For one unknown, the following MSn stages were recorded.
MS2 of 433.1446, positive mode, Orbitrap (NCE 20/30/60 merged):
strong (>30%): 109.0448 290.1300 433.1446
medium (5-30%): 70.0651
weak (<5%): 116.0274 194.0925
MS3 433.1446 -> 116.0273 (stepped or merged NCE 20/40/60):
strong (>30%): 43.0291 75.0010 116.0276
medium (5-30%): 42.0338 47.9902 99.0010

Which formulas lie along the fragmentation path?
C19H22FN6O3S+ -(C16H16FN3O3)-> C3H6N3S+
{"adduct": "[M+H]+", "formula": "C19H21FN6O3S", "smiles": "Cc1nnc(NC(=O)CN2CCC3(CC2)NC(=O)N(Cc2ccc(F)cc2)C3=O)s1"}
